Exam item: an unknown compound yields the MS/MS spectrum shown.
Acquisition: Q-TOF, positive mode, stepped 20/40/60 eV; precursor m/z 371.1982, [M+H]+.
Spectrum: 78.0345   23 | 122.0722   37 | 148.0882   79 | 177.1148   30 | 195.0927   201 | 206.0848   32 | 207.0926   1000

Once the [M+H]+ adduct is accounted for, M = 371.1982 - 1.0073 = 370.1909 Da.
My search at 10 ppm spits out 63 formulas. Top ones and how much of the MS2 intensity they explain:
C22H22N6 +0.9 ppm, 100%
C19H23FN6O -2.2 ppm, 100%
C14H26N8O2S +2.6 ppm, 100%
C21H27ClN4 -4.1 ppm, 100%
C21H26N2O4 +4.5 ppm, 97%
Candidate C22H22N6 preferred (+0.9 ppm, RDBE 15); candidates such as C21H27ClN4 achieve the same coverage only with more heteroatom kinds.
Explaining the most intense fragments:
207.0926 C14H11N2+, loss of C8H12N4
206.0848 C14H10N2+, loss of C8H13N4
195.0927 C13H11N2+, loss of C9H12N4
148.0882 C8H10N3+, loss of C14H13N3
122.0722 C6H8N3+, loss of C16H15N3
Answer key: 2-[4-({2-phenylimidazo[1,2-a]pyridin-3-yl}methyl)piperazin-1-yl]pyrimidine (C22H22N6); SMILES c1cnc(N2CCN(Cc3c(-c4ccccc4)nc4ccccn34)CC2)nc1
